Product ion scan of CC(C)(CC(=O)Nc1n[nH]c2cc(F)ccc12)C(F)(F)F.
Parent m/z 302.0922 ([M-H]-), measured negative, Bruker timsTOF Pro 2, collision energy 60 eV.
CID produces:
95.031; 0.111 / 113.014; 0.030 C7HN2- / 114.023; 0.064 / 120.025; 0.112 C7H3FN- / 134.028; 0.044 C7H3FN2- / 149.039; 0.211 / 150.047; 1.000 C7H5FN3-
